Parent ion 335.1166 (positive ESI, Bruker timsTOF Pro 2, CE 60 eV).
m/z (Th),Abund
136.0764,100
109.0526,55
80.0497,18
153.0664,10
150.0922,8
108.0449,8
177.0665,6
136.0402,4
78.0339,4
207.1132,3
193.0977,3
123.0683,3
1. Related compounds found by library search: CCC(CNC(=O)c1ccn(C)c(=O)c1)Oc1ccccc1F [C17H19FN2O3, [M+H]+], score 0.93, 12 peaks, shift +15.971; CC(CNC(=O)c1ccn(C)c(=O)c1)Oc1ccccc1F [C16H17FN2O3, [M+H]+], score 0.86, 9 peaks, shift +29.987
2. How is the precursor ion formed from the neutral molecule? [M+H]+
3. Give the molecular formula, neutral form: C17H19ClN2O3
4. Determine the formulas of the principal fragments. 153.0664 C7H9N2O2+; 150.0922 C9H12NO+; 136.0764 C8H10NO+; 108.0449 C6H6NO+; 80.0497 C5H6N+
5. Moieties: amide, benzene ring, pyridine, aryl chloride
6. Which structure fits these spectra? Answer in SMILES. c1(Cl)ccccc1OC(CC)CNC(=O)c1ccn(C)c(=O)c1
7. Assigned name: N-[2-(2-chlorophenoxy)butyl]-1-methyl-2-oxo-1,2-dihydropyridine-4-carboxamide
